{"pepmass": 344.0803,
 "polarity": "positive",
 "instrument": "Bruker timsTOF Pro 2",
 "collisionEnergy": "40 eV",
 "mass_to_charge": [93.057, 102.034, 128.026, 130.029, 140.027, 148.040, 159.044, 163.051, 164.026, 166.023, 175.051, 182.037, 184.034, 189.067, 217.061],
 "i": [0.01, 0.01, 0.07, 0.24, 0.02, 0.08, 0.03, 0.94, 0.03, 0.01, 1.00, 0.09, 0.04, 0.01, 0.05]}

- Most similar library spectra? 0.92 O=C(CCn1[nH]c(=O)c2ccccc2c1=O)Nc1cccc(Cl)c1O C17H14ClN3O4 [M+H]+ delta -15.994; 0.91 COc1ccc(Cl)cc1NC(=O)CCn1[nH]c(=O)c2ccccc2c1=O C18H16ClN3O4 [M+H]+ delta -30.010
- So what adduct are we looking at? [M+H]+
- What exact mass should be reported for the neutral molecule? 343.0724
- Possible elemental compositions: C10H19ClF4NO3P (+0.9 ppm), C17H14ClN3O3 (+1.9 ppm), C13H15F2N5S2 (-2.0 ppm), C9H19Cl2N7OS (-5.4 ppm); 95 CHNOPSFCl formulas within 10 ppm
- Formula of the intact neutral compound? C17H14ClN3O3
- Fragmentation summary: 175.051 C9H7N2O2+, 163.051 C8H7N2O2+, 130.029 C8H4NO+
- Best-matching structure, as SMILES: O=C(CCn1[nH]c(=O)c2ccccc2c1=O)Nc1cccc(Cl)c1
- Identity: N-(3-chlorophenyl)-3-(1,4-dioxo-1,2,3,4-tetrahydrophthalazin-2-yl)propanamide
